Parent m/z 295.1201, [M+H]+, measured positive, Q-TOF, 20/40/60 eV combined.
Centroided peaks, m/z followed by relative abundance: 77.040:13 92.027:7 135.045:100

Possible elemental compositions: C9H14N10S (+1.6 ppm), C15H19ClN2O2 (-2.3 ppm), C16H14N4O2 (+3.9 ppm), C15H18O6 (+8.4 ppm); 34 CHNOPSFCl formulas within 10 ppm
Best-fit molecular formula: C16H14N4O2
Molecular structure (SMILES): COc1ccccc1C(=O)Nc1ccccc1-c1nnc[nH]1
